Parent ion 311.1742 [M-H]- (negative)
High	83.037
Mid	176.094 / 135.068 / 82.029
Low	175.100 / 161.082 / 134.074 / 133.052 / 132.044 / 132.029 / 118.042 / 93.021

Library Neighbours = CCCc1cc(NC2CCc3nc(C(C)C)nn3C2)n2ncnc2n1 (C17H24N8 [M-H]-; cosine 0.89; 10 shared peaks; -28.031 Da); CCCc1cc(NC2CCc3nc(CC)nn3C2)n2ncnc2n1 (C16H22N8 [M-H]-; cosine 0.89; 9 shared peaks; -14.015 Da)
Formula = C15H20N8
Fragments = 176.094 C8H10N5-, 175.100 C9H11N4-, 135.068 C6H7N4-, 134.074 C7H8N3-, 133.052 C6H5N4-
Smiles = CCCc1cc(NC2CCc3nc(C)nn3C2)n2ncnc2n1
Name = 2-methyl-N-{5-propyl-[1,2,4]triazolo[1,5-a]pyrimidin-7-yl}-5H,6H,7H,8H-[1,2,4]triazolo[1,5-a]pyridin-6-amine
Instrument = Bruker timsTOF Pro 2
Collision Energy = 60 eV
Ccs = 182.8
